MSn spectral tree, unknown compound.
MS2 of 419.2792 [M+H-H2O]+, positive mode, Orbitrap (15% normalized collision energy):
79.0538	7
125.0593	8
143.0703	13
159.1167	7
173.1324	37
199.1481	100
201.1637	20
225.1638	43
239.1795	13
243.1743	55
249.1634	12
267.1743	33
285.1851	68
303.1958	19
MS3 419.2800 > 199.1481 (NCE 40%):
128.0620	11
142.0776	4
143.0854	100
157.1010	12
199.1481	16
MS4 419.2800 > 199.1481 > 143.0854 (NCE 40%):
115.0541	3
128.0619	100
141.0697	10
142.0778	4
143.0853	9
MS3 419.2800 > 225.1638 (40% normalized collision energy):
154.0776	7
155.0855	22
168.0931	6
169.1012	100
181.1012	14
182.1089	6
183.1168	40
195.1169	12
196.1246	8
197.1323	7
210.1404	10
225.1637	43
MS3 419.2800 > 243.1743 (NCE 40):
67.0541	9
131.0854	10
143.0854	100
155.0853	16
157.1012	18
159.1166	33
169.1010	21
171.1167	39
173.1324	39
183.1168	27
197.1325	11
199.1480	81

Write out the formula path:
C25H39O5+ -(C10H20O5)-> C15H19+ -(C4H8)-> C11H11+
C25H39O5+ -(C8H18O5)-> C17H21+
C25H39O5+ -(C8H16O4)-> C17H23O+
- Assigned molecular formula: C25H40O6
- Class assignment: Hydroxy acids and derivatives / Medium-chain hydroxy acids and derivatives
- Proposed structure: C(O)(CC(=O)O)CC(O)CCC1C(C)C=CC2=CC(C)CC(OC(=O)C(C)(C)CC)C21
- State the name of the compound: Simvastatin acid
